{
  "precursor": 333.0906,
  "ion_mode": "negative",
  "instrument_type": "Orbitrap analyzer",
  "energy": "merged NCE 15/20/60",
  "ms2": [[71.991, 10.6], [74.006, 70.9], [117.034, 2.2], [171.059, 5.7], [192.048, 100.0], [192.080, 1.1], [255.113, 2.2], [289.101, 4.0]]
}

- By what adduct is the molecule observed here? [M-H]-
- Neutral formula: C16H18N2O4S
- Proposed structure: CC1(C)SC2C(NC(=O)Cc3ccccc3)C(=O)N2C1C(=O)O
- Title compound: penicillin g
